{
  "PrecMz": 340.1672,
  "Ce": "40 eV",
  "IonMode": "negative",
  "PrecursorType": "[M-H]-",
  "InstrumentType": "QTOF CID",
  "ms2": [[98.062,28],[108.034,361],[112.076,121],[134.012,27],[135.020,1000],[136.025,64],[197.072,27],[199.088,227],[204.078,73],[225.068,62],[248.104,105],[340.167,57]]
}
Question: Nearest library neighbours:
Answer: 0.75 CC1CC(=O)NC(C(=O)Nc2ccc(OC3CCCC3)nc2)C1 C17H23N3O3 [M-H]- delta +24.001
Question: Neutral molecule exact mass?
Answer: 341.1739
Question: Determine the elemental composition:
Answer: C19H23N3O3
Question: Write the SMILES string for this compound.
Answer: CC(O)C1CCN(C(=O)Nc2ccnc(OCc3ccccc3)c2)C1
